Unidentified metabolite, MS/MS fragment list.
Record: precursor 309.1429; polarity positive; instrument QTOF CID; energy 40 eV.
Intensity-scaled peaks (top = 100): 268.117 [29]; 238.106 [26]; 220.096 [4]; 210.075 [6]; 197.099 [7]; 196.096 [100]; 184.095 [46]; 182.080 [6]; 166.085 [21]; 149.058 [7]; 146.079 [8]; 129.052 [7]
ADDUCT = [M+H]+
FORMULA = C13H19F3N2O3
SMILES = CC(=O)N1CC(C(=O)N2CCCC(O)(C(F)(F)F)CC2)C1
NAME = 1-{3-[4-hydroxy-4-(trifluoromethyl)azepane-1-carbonyl]azetidin-1-yl}ethan-1-one
